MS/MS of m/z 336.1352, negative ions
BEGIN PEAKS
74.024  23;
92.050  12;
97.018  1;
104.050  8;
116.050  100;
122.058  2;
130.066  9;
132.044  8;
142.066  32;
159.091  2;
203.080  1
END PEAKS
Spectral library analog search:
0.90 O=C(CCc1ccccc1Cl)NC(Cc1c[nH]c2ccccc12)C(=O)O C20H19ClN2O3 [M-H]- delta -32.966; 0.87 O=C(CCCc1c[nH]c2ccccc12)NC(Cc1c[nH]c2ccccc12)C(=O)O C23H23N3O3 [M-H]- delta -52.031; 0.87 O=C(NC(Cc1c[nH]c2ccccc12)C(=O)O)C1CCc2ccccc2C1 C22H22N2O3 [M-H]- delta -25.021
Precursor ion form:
[M-H]-
What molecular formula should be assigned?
C19H19N3O3
Key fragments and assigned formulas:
142.066 C10H8N-; 116.050 C8H6N-; 74.024 C2H4NO2-
Characteristic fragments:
74.024 = glycinate
Q: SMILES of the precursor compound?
c1ccc(CCC(=O)NC(Cc2c[nH]c3ccccc23)C(=O)O)nc1
Molecule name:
3-(1H-indol-3-yl)-2-[3-(pyridin-2-yl)propanamido]propanoic acid
Which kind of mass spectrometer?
Bruker timsTOF Pro 2
Collision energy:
60 eV
Collision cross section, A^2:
181.1
